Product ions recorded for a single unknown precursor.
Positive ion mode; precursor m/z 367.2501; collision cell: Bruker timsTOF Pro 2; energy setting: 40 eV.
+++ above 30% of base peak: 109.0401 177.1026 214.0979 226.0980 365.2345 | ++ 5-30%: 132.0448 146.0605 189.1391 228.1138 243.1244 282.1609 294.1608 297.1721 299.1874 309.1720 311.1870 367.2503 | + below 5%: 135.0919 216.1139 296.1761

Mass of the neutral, [M+H]+ basis: 367.2501 - 1.0073 = 366.2428 Da
27 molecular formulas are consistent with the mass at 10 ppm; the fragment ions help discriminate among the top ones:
C19H31FN4O2 -0.8 ppm, 48%
C14H32ClFN8 +1.6 ppm, 71%
C22H30N4O +2.4 ppm, 100%
Fragment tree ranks C22H30N4O first (+2.4 ppm, RDBE 10).
Identify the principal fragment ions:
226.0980 C13H12N3O+, loss of C9H19N
214.0979 C12H12N3O+, loss of C10H19N
177.1026 C10H13N2O+, loss of C12H18N2
132.0448 C8H6NO+, loss of C14H25N3
109.0401 C5H5N2O+, loss of C17H26N2
Substructures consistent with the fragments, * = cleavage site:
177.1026 *C(=O)c1cnn(C2CCCC2)c1C
109.0401 *C(=O)c1cnn(*)c1C
What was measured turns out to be Cc1c(C(=O)Nc2cccc3c2CN(CC(C)C)C3)cnn1C1CCCC1, i.e. C22H30N4O.
